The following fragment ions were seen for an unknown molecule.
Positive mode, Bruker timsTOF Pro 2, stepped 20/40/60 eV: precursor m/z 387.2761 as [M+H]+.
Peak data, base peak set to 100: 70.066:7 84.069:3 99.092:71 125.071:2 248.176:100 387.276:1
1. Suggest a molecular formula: C22H34N4O2
2. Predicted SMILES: O=C(CN1CCN(C(=O)NC2CCC(C)CC2)CC1)Nc1ccccc1CC
3. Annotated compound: 4-{[(2-ethylphenyl)carbamoyl]methyl}-N-(4-methylcyclohexyl)piperazine-1-carboxamide
